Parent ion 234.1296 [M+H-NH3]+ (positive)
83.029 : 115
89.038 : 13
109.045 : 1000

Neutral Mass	250.1481
Candidate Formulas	C14H19FN2O (+2.9 ppm), C14H22N2S (-6.0 ppm), C7H16F2N8 (+9.1 ppm); 8 CHNOPSFCl formulas within 10 ppm
Formula	C14H19FN2O
Rdbe	6
Smiles	c1(F)cccc(CN(C(=O)CCCN)C2CC2)c1
Instrument	Bruker timsTOF Pro 2
Collision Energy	40 eV
Ccs	149.7
